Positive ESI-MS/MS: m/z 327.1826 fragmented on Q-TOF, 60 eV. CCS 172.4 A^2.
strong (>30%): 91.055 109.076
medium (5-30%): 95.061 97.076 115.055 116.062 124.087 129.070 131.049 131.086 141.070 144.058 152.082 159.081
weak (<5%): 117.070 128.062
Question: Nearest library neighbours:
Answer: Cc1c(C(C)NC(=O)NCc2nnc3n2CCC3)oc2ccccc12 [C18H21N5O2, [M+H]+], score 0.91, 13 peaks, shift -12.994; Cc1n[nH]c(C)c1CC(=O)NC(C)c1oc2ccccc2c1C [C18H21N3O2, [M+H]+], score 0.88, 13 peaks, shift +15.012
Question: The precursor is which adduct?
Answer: [M+H]+
Question: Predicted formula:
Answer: C18H22N4O2
Question: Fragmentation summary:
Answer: 152.082 C7H10N3O+, 109.076 C6H9N2+, 91.055 C7H7+
Question: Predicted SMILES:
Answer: c1ccc2c(C)c(C(C)NC(=O)NCc3cc(C)nn3C)oc2c1
